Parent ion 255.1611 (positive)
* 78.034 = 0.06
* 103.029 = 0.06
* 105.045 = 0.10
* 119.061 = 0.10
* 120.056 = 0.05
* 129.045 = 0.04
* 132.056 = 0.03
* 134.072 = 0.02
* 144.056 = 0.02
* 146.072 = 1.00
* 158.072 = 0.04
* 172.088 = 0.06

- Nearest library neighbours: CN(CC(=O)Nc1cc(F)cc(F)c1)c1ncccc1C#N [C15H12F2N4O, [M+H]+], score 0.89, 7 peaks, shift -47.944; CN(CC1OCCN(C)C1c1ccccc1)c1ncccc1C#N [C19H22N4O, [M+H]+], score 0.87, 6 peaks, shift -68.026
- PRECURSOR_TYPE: [M+H]+
- Empirical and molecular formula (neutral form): C15H18N4
- Precursor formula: C15H19N4+
- Functional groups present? tertiary amine; nitrile; pyridine; piperazine; alkyne
- Annotation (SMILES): C1CN(C(C)(C)C#C)CCN1c1ncccc1C#N
- What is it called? 2-[4-(2-methylbut-3-yn-2-yl)piperazin-1-yl]pyridine-3-carbonitrile
- Instrument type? Bruker timsTOF Pro 2
- Energy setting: 40 eV
- CCS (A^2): 160.3
